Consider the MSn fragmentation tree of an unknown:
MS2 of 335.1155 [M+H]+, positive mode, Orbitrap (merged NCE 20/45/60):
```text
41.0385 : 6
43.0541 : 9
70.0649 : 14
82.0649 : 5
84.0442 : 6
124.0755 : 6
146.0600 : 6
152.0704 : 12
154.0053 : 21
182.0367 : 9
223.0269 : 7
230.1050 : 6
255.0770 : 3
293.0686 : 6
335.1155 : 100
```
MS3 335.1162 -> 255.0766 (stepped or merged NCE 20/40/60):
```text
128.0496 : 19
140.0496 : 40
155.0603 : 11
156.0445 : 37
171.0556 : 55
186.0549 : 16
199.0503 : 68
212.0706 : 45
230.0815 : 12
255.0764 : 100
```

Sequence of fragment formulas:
C17H20ClN2O3+ -(C3H9Cl)-> C14H11N2O3+
Top-ranked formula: C17H19ClN2O3
Identify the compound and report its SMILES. Cc1nc(C(C)C)oc1C(=O)N1CC(C)Oc2c(Cl)cccc21
